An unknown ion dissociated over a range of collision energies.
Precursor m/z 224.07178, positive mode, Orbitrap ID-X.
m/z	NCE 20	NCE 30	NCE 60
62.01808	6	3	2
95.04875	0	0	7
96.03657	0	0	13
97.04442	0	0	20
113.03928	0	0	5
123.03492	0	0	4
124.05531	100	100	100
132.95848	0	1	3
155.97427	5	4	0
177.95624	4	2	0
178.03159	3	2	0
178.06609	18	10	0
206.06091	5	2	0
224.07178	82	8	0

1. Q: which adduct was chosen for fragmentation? [M+H]+
2. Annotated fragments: 178.06609 C10H9FNO+; 124.05531 C7H7FN+; 97.04442 C6H6F+; 96.03657 C6H5F+
3. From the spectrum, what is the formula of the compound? C11H10FNO3
4. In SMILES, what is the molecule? O=C(O)C1CC(=O)N(c2cccc(F)c2)C1
